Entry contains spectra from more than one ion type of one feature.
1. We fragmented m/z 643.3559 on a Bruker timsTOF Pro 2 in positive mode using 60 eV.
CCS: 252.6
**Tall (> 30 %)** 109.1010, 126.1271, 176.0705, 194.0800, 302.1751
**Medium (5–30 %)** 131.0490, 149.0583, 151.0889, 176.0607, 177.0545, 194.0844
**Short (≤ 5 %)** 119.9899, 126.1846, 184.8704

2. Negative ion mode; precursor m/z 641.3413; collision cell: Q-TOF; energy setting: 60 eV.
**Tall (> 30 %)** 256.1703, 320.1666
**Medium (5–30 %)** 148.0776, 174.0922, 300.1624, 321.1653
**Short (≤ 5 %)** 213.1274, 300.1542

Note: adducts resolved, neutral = 321.1743 from 643.3559 as [2M+H]+; 321.1743 from 641.3413 as [2M-H]-.
MolecularFormula:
C18H24FNO3
Product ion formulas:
from the [2M+H]+ precursor, 302.1751 C18H24NO3+; 194.0800 C10H12NO3+; 176.0705 C10H10NO2+; 126.1271 C8H16N+; 109.1010 C8H13+
Any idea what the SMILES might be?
CC(NC(=O)CCc1ccc(C(=O)O)cc1)C1CCC(F)CC1
Common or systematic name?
4-(2-{[1-(4-fluorocyclohexyl)ethyl]carbamoyl}ethyl)benzoic acid
